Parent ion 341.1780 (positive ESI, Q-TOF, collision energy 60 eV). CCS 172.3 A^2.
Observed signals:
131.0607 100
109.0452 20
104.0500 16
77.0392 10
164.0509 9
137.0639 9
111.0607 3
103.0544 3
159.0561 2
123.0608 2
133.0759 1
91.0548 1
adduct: [M+H]+
diagnostic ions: 109.0452 = fluorobenzyl
formula: C19H21FN4O
smiles: CN(C)Cc1ccc(CNC(=O)Cc2n[nH]c3ccccc23)cc1F
